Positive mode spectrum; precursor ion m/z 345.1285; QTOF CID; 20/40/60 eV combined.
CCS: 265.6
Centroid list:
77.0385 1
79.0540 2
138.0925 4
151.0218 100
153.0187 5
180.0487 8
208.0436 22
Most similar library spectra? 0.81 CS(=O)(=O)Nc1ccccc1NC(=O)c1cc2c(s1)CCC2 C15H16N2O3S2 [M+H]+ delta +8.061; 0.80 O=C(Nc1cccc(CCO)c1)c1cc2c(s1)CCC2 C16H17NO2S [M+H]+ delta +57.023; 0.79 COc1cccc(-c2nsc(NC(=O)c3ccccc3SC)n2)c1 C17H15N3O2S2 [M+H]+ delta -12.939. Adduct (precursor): [M+H]+. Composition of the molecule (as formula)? C18H20N2O3S. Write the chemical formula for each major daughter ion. 208.0436 C10H10NO2S+; 180.0487 C9H10NOS+; 151.0218 C8H7OS+; 138.0925 C8H12NO+. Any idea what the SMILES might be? COc1ccc(C)cc1NC(=O)CNC(=O)c1cc2c(s1)CCC2.
